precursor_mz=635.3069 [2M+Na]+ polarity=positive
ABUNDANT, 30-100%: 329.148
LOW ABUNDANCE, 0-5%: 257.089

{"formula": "C16H22N2O4", "fragments": "329.148 C16H22N2NaO4+; 257.089 C12H14N2NaO3+", "smiles": "CCOc1ccccc1C(=O)NCC(=O)NCC1CCCO1", "name": "2-[(2-ethoxyphenyl)formamido]-N-[(oxolan-2-yl)methyl]acetamide", "instrument": "Bruker timsTOF Pro 2", "collision_energy": "60 eV", "ccs": "246.9"}
